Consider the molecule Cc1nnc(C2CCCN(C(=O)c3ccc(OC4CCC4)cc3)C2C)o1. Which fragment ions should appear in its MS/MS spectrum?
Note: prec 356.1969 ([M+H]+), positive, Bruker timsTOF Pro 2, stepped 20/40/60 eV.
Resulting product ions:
strong (>30%): 121.0290 [C7H5O2+] 175.0764 [C11H11O2+]
medium (5-30%): 93.0340 [C6H5O+] 356.1977 [C20H26N3O3+]
Collision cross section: 191.7
